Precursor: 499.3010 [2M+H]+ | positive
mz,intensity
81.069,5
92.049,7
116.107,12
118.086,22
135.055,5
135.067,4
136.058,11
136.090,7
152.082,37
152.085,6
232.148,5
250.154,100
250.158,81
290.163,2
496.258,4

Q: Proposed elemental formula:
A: C13H19N3O2
Q: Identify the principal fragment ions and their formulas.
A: 250.154 C13H20N3O2+; 152.082 C7H10N3O+; 116.107 C6H14NO+
Q: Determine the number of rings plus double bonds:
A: 6
Q: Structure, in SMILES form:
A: O=C(NCc1cccnc1)NC1(CO)CCCC1
Q: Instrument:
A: Bruker timsTOF Pro 2
Q: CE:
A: stepped 20/40/60 eV
